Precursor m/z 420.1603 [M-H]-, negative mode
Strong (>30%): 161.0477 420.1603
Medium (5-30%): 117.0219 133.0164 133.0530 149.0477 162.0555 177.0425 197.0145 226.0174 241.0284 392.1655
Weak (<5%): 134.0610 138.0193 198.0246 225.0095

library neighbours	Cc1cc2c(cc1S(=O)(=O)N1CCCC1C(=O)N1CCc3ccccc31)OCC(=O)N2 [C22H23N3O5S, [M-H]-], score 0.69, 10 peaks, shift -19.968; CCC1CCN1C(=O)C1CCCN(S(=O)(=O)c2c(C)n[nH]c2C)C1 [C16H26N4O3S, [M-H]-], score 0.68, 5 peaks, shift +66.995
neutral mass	421.1671
formula	C20H27N3O5S
precursor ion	C20H26N3O5S-
fragments	392.1655 C19H26N3O4S-, 241.0284 C9H9N2O4S-, 226.0174 C9H8NO4S-, 197.0145 C8H7NO3S-, 162.0555 C9H8NO2-, 161.0477 C9H7NO2-, 149.0477 C8H7NO2-, 117.0219 C7H3NO-
smiles	CC1Oc2ccc(S(=O)(=O)N3CCC(C(=O)NC4CCCC4)CC3)cc2NC1=O
name	N-cyclopentyl-1-[(2-methyl-3-oxo-3,4-dihydro-2H-1,4-benzoxazin-6-yl)sulfonyl]piperidine-4-carboxamide
instrument	Orbitrap ID-X
collision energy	NCE 20/60 merged
